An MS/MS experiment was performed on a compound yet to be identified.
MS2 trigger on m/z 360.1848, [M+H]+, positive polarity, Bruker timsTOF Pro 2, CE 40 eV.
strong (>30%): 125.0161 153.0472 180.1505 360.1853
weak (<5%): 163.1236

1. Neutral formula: C20H26ClN3O
2. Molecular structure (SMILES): c1cn(C)c(CC2CCCN(C(=O)C(C)(C)c3ccccc3Cl)C2)n1
